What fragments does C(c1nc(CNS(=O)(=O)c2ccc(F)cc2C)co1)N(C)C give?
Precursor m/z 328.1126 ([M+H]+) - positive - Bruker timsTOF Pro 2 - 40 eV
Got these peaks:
81.046 (100), 82.054 (86), 109.046 (45), 109.011 (41), 129.018 (17), 97.076 (9), 157.010 (5)
